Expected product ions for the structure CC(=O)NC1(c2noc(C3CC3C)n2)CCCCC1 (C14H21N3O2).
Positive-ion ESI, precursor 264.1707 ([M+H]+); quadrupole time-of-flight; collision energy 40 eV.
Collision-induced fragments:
mz         Relative
77.039     0.035
79.055     0.187
81.071     0.353
83.050     0.296
95.061     0.050
96.082     0.026
98.097     1.000
106.066    0.073
108.081    0.046
123.092    0.388
205.134    0.079
